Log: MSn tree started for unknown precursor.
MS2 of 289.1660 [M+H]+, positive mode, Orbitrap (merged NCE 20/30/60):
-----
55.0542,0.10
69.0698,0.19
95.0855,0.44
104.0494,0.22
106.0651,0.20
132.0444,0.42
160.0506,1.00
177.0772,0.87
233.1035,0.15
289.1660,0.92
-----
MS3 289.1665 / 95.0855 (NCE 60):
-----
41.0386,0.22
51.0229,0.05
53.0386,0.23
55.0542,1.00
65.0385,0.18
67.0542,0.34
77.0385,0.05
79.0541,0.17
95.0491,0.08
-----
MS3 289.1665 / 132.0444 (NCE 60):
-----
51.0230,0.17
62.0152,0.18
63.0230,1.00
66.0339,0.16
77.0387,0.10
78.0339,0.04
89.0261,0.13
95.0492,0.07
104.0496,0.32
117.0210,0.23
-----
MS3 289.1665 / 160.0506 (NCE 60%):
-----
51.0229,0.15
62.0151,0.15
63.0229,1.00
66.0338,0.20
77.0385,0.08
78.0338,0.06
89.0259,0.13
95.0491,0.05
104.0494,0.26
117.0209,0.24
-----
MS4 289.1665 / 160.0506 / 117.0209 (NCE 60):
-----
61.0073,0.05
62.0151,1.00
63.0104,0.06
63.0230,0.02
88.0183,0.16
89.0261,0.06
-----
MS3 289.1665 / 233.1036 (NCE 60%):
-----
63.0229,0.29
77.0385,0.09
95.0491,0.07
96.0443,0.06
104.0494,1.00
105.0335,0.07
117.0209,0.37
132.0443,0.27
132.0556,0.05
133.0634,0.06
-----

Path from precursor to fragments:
C15H21N4O2+, minus C8H10N4O2 gives C7H11+
C15H21N4O2+, minus C7H15NO gives C8H6N3O+, minus CH3N2 gives C7H3NO+
C15H21N4O2+, minus C4H8 gives C11H13N4O2+
FORMULA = C15H20N4O2
SMILES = Cn1nnc2cc(C(=O)NC3CCOC(C)(C)C3)ccc21
NAME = N-(2,2-dimethyloxan-4-yl)-1-methyl-1H-1,2,3-benzotriazole-5-carboxamide
